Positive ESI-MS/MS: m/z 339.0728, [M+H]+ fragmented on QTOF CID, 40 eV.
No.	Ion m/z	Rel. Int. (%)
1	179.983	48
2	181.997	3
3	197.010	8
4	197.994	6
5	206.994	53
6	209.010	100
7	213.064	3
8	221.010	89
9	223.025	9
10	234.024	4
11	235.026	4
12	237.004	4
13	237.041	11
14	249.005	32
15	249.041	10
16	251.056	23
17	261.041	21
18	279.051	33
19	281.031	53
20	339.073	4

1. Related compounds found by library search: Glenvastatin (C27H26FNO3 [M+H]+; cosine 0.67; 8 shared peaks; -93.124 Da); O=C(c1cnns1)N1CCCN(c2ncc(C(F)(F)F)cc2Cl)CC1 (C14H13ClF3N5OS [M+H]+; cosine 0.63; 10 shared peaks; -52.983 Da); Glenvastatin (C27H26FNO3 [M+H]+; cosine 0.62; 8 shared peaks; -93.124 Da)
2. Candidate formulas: C13H14ClF3N2O3 (+3.0 ppm), C15H15ClN2O5 (-4.2 ppm), C12H11F5N4S (+9.1 ppm); 110 CHNOPSFCl formulas within 10 ppm
3. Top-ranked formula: C13H14ClF3N2O3
4. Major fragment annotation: 221.010 C8H5ClF3N2+; 209.010 C7H5ClF3N2+; 206.994 C7H3ClF3N2+
5. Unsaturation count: 6
6. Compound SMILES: c1nc(N2CC(C)OC(C(=O)OC)C2)c(Cl)cc1C(F)(F)F
7. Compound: methyl (6R)-4-[3-chloro-5-(trifluoromethyl)pyridin-2-yl]-6-methylmorpholine-2-carboxylate
